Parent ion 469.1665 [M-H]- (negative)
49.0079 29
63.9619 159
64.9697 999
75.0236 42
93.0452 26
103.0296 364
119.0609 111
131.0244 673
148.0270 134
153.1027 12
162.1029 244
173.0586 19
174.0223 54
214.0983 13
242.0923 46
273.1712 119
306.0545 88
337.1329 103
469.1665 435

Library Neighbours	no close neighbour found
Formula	C22H26N6O4S
Precursor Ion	C22H25N6O4S-
Fragments	131.0244 C7H3N2O-; 103.0296 C6H3N2-; 64.9697 HO2S-
Groups	amide, sulfonamide, pyridine, piperidine, piperazine, furan, pyrazole
Name	1-(1-{[5-(1H-PYRAZOL-5-YL)FURAN-2-YL]SULFONYL}PIPERIDINE-4-CARBONYL)-4-(PYRIDIN-2-YL)PIPERAZINE
Smiles	O=C(C1CCN(S(=O)(=O)c2ccc(-c3ccn[nH]3)o2)CC1)N1CCN(c2ccccn2)CC1
Instrument	Orbitrap ID-X
Collision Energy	stepped or merged NCE 20/45/60
